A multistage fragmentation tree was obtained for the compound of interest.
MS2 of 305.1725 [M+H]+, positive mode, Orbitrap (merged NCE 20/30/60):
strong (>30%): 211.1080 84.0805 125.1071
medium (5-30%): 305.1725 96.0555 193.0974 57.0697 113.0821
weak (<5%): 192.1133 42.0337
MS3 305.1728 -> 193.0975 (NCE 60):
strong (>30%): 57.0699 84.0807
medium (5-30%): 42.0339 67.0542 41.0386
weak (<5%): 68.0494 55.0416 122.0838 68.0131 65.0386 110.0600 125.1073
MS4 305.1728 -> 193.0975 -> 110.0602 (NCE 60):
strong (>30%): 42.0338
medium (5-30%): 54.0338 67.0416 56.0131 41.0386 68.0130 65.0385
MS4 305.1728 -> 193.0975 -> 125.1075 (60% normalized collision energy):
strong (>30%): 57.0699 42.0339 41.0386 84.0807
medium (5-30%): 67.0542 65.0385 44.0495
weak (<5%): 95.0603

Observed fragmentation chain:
C14H21N6O2+ -(C4H8N4)-> C10H13N2O2+ -(C3O2)-> C7H13N2+
FORMULA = C14H20N6O2
SMILES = c1n[nH]c(C(C)NC(=O)c2c(C)nc(C(C)(C)C)[nH]c2=O)n1
